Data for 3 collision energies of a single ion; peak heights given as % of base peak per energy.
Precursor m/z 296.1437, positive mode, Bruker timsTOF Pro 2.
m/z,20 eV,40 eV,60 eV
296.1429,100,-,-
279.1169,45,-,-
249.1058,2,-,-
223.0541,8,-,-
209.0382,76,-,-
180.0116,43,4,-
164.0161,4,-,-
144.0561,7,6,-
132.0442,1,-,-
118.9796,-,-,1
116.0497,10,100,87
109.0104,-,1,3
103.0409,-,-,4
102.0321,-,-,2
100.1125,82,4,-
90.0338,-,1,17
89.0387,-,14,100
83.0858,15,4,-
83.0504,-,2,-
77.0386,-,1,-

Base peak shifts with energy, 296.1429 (C14H22N3O2S+) first, then 89.0387 (C7H5+) at the top of the ramp.
Adduct	[M+H]+
Formula	C14H21N3O2S
Smiles	c1(C#N)ccc(S(=O)(=O)NC(CN)CCCC)c(C)c1
